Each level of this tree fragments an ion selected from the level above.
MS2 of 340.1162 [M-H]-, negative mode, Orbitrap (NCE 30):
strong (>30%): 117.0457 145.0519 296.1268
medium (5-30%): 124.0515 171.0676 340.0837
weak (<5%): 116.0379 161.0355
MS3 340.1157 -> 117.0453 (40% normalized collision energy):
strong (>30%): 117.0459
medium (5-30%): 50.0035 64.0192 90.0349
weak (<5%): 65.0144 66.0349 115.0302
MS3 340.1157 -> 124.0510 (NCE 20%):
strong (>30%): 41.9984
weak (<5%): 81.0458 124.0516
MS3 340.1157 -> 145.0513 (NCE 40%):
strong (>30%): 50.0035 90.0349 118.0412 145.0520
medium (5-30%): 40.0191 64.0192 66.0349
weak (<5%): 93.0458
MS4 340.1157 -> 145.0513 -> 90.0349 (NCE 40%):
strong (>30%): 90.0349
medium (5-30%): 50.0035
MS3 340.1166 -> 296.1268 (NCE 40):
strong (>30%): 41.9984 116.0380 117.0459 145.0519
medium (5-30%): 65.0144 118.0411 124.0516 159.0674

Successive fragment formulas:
C15H14N7O3- -(C10H8N4O2)-> C5H6N3O-
C15H14N7O3- -(C8H9N3O3)-> C7H5N4- -(CHN3)-> C6H4N-
C15H14N7O3- -(CO2)-> C14H14N7O-
- Molecular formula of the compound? C15H15N7O3
- Canonical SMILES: Cn1cc(C(=O)NCCn2cc(-c3ccc(C(=O)O)cn3)nn2)cn1
